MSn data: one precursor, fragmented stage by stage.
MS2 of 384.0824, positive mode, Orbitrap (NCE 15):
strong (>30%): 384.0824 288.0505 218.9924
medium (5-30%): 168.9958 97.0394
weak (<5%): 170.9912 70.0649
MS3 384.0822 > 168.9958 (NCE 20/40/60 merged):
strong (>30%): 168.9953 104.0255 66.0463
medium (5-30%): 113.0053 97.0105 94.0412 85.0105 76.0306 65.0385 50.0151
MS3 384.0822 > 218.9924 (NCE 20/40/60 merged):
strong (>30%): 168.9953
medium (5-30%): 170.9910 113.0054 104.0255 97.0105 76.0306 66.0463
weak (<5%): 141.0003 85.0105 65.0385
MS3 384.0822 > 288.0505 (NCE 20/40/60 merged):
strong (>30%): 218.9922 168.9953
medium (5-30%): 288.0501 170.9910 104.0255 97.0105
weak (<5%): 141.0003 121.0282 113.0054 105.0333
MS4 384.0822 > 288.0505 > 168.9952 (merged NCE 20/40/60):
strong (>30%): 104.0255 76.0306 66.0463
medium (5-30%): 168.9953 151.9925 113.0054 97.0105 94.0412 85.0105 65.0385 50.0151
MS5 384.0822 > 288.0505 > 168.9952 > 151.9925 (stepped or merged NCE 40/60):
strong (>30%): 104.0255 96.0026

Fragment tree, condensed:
C16H16F2N3O4S+ -(C9H11F2N3O)-> C7H5O3S+
C16H16F2N3O4S+ -(C8H11N3O)-> C8H5F2O3S+
C16H16F2N3O4S+ -(C4H4N2O)-> C12H12F2NO3S+ -(C5H7F2N)-> C7H5O3S+ -(HO)-> C7H4O2S+
{"adduct": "[M+H]+", "formula": "C16H15F2N3O4S", "smiles": "O=C(c1ccccc1S(=O)(=O)C(F)F)N1CCC(Oc2cccnn2)C1"}
